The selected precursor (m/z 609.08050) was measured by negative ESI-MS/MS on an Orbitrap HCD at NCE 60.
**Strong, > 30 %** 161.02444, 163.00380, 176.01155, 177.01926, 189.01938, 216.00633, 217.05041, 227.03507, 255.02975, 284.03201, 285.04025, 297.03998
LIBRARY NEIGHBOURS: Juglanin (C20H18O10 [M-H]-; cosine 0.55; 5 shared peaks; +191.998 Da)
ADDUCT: [M+Cl]-
FORMULA: C30H22O12
SMILES: O=C1Oc2cc(O)c3c(c2C12c1c(O)cc(O)cc1OC2c1ccc(O)c(O)c1)OC(c1ccc(O)c(O)c1)C(O)C3
MAIN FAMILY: Pinaceae
